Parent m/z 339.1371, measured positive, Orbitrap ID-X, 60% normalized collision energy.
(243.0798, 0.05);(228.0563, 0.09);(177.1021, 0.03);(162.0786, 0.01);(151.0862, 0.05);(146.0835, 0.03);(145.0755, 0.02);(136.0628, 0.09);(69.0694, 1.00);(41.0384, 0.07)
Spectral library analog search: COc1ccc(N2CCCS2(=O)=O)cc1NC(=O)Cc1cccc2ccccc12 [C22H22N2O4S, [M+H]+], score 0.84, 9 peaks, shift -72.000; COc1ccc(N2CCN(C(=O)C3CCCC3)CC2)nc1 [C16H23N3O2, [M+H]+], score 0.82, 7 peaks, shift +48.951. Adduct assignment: [M+H]+. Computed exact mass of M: 338.1300. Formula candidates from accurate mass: C11H20ClF5N4 (+0.5 ppm), C16H22N2O4S (-0.6 ppm), C14H16F2N6O2 (-1.4 ppm), C22H17F3 (+4.7 ppm), C11H17F3N6O3 (-4.7 ppm); 34 CHNOPSFCl formulas within 5 ppm. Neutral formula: C16H22N2O4S. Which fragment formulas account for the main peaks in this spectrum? 228.0563 C9H12N2O3S+, 136.0628 C7H8N2O+, 69.0694 C5H9+. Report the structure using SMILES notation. COc1ccc(N2CCCS2(=O)=O)cc1NC(=O)C1CCCC1.
